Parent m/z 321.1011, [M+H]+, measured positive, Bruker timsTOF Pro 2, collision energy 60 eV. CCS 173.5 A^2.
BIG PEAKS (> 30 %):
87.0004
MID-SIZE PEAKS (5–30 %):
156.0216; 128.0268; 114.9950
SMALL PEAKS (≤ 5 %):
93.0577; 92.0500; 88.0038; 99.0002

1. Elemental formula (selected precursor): C16H18ClN2O3+
2. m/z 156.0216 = C7H7ClNO+
3. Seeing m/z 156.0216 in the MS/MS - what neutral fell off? C9H11NO2
4. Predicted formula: C16H17ClN2O3
5. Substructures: alcohol; methoxy; aniline nitrogen; benzene ring; pyridine; aryl chloride
6. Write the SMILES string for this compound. c12ccccc1OC(CO)CN2Cc1cnc(OC)c(Cl)c1
7. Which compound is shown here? {4-[(5-chloro-6-methoxypyridin-3-yl)methyl]-3,4-dihydro-2H-1,4-benzoxazin-2-yl}methanol
